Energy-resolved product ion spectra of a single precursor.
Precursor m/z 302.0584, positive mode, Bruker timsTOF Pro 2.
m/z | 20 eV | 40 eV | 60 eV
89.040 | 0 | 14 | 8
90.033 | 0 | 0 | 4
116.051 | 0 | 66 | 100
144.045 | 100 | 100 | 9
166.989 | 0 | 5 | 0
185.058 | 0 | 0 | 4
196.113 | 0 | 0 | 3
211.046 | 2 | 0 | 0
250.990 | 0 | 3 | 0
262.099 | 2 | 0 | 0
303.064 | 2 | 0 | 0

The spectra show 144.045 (C9H6NO+) as the strongest signal at low energy, with 116.051 (C8H6N+) taking its place at high energy.
Adduct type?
[M+H]+
Dominant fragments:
144.045 C9H6NO+; 116.051 C8H6N+
Identify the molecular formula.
C14H11N3O3S
What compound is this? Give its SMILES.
O=C(NCc1nc(C(=O)O)cs1)c1cc2ccccn2c1
